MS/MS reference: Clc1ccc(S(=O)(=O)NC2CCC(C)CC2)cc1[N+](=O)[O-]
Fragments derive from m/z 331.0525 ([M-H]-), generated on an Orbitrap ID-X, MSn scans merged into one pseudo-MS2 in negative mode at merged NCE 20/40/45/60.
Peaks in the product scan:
strong (>30%): 91.019 126.996 190.957 267.090 331.052 [C13H16ClN2O4S-]
medium (5-30%): 45.993 [NO2-] 63.962 [O2S-] 65.003 142.990 149.004 170.996 171.980 252.984 [C10H6ClN2O2S-]
weak (<5%): 41.003 63.024 64.970 [HO2S-] 139.991 [C6H3ClNO-] 180.022 202.944 [C6H2ClNO3S-]
